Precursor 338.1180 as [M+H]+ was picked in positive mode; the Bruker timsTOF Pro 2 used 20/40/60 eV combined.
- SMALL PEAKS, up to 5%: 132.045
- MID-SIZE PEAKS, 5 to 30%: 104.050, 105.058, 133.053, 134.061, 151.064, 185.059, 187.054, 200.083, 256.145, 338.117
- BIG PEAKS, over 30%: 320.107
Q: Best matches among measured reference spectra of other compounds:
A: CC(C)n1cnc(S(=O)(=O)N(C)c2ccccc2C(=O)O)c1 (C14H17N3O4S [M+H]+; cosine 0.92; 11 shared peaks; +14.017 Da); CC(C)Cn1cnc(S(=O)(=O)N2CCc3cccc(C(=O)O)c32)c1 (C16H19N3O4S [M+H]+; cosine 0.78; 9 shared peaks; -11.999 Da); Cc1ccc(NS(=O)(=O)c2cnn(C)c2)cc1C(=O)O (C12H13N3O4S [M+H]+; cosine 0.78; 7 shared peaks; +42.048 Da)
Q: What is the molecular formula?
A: C15H19N3O4S
Q: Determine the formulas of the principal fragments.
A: 320.107 C15H18N3O3S+; 151.064 C8H9NO2+; 134.061 C8H8NO+; 105.058 C7H7N+; 104.050 C7H6N+
Q: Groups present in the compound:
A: carboxylic acid; aniline nitrogen; sulfonamide; benzene ring; imidazole
Q: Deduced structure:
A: CC(C)Cn1cnc(S(=O)(=O)N(C)c2ccccc2C(=O)O)c1
